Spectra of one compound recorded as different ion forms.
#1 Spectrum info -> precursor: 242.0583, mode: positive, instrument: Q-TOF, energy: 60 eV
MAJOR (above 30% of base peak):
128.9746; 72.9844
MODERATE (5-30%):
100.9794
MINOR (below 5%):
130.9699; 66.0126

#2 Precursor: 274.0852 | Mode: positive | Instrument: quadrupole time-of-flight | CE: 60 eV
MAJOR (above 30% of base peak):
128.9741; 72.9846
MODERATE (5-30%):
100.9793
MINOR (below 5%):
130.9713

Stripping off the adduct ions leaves 273.0772 from 242.0583 as [M+H-CH3OH]+, 273.0779 from 274.0852 as [M+H]+.
MolecularFormula: C12H16ClNO4
Major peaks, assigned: from the [M+H-CH3OH]+ precursor, 128.9746 C5H2ClO2+; 100.9794 C4H2ClO+; 72.9844 C3H2Cl+
Structure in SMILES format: COCCC1COCCN1C(=O)c1ccc(Cl)o1
Record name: 4-(5-chlorofuran-2-carbonyl)-3-(2-methoxyethyl)morpholine
